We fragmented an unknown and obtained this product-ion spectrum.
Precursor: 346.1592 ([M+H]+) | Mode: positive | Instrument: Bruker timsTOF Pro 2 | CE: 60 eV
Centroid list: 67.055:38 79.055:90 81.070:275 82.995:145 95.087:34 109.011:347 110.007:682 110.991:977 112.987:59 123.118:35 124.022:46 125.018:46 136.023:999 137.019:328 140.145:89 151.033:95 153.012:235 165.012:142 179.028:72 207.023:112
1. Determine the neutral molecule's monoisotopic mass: 345.1511
2. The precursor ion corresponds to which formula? C18H24N3O2S+
3. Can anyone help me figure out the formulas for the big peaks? 165.012 C7H5N2OS+, 153.012 C6H5N2OS+, 151.033 C7H7N2S+, 140.145 C9H18N+, 137.019 C6H5N2S+, 82.995 C4H3S+, 81.070 C6H9+, 79.055 C6H7+
4. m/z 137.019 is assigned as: C6H5N2S+
5. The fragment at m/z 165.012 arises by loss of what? C11H19NO
6. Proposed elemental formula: C18H23N3O2S
7. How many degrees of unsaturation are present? 9
8. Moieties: amide, piperidine, thiophene
9. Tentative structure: O=C(CCc1nnc(-c2ccsc2)o1)N1CCCC2CCCCC21
